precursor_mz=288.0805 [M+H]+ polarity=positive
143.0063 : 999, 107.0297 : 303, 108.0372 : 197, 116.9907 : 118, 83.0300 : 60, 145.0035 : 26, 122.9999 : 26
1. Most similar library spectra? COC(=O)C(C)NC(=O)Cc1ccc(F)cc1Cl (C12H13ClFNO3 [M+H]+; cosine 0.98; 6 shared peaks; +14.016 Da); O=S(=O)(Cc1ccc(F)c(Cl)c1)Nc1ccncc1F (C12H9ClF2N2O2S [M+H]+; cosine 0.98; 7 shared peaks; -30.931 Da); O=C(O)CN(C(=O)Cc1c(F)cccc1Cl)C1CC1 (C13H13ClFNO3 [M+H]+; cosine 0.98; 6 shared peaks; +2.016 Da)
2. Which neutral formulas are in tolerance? C13H15ClFNO3 (+2.7 ppm), C10H13N3O7 (-7.4 ppm), C7H13F3N5O2P (-9.3 ppm); 42 CHNOPSFCl formulas within 10 ppm
3. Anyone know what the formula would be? C13H15ClFNO3
4. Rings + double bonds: 6
5. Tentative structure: COC(=O)C1CN(Cc2ccc(Cl)cc2F)CCO1
6. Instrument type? Bruker timsTOF Pro 2
7. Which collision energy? 60 eV
8. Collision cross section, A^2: 163.4
